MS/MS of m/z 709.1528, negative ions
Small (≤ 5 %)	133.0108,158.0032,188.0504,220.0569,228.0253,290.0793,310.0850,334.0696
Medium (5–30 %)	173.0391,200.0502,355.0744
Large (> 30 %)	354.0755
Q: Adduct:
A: [2M-H]-
Q: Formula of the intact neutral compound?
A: C12H16F3N3O4S
Q: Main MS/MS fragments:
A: 173.0391 C6H9N2O2S-
Q: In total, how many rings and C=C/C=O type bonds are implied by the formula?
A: 5
Q: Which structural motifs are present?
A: carboxylic acid, sulfonamide, pyrrolidine, imidazole, trifluoromethyl
Q: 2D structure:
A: CC(C)n1cnc(S(=O)(=O)N2CC(C(=O)O)C(C(F)(F)F)C2)c1
Q: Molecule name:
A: (3S,4S)-1-{[1-(propan-2-yl)-1H-imidazol-4-yl]sulfonyl}-4-(trifluoromethyl)pyrrolidine-3-carboxylic acid
Q: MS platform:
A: Bruker timsTOF Pro 2
Q: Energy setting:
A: stepped 20/40/60 eV
Q: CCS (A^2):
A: 233.3
